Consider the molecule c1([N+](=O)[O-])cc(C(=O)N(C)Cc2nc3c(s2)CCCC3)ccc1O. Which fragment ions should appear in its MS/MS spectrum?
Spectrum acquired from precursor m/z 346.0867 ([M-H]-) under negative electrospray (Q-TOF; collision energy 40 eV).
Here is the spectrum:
high (>30%): 137.012 [C6H3NO3-], 165.006 [C7H3NO4-], 193.026 [C8H5N2O4-], 346.088 [C16H16N3O4S-]
mid (5-30%): 138.039 [C7H8NS-], 164.036 [C8H6NO3-], 177.031 [C8H5N2O3-]
low (<5%): 148.025 [C8H6NS-], 148.039, 149.011 [C7H3NO3-], 151.026
Collision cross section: 189.8
